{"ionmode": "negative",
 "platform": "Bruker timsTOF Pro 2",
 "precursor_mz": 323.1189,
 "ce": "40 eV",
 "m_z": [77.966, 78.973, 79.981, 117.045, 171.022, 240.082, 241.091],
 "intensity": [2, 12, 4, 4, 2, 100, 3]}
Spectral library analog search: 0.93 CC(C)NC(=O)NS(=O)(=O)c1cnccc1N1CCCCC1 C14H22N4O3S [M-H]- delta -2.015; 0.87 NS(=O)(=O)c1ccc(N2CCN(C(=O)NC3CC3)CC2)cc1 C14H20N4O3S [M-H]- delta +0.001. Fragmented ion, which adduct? [M-H]-. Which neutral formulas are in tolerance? C14H20N4O3S (+1.7 ppm), C9H15F3N8O2 (-2.6 ppm), C21H21ClO (-5.9 ppm); 48 CHNOPSFCl formulas within 10 ppm. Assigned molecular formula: C14H20N4O3S. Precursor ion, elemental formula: C14H19N4O3S-. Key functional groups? aniline nitrogen; sulfonamide; urea; benzene ring; piperazine. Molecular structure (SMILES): NS(=O)(=O)c1ccccc1N1CCN(C(=O)NC2CC2)CC1. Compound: N-cyclopropyl-4-(2-sulfamoylphenyl)piperazine-1-carboxamide.
